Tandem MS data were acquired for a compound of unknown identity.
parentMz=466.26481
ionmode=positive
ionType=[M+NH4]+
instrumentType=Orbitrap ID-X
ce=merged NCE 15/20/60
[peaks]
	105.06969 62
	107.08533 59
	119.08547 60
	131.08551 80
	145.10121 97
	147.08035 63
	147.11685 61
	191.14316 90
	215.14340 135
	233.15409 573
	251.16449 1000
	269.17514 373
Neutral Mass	448.2308
Fragments	269.17514 C15H25O4+; 251.16449 C15H23O3+; 233.15409 C15H21O2+; 215.14340 C15H19O+; 145.10121 C11H13+
Formula	C21H36O10
Rdbe	4
Np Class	Terpenoids; Sesquiterpenoids; Guaiane sesquiterpenoids
Smiles	CC(C)(OC1OC(CO)C(O)C(O)C1O)C1CCC(O)(CO)C2CC(=O)C(C)(O)C2C1
Name	Atractyloside A
Main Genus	Atractylodes
